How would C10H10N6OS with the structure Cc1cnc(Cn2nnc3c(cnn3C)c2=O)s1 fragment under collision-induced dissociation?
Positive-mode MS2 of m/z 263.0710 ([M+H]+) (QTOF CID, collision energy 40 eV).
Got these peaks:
73.0111 5
81.0452 5
82.0296 6
85.0113 5
100.0221 8
109.0400 100
112.0219 27
136.0512 12
